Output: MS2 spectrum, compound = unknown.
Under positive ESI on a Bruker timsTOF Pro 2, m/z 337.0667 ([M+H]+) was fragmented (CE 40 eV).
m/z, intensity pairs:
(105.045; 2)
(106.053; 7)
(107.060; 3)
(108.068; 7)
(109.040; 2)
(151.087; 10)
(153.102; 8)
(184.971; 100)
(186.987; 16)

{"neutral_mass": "336.0586", "precursor_ion": "C14H18BrN4O+", "fragments": "186.987 C6H8BrN2+, 184.971 C6H6BrN2+, 153.102 C8H13N2O+, 151.087 C8H11N2O+, 108.068 C6H8N2+, 107.060 C6H7N2+, 106.053 C6H6N2+", "formula": "C14H17BrN4O", "rdbe": "8", "groups": "pyridine; pyrazole; aryl bromide", "name": "rac-5-bromo-N-{[(2R,3S)-2-(1-methyl-1H-pyrazol-4-yl)oxolan-3-yl]methyl}pyridin-3-amine", "smiles": "Cn1cc(C2OCCC2CNc2cncc(Br)c2)cn1"}
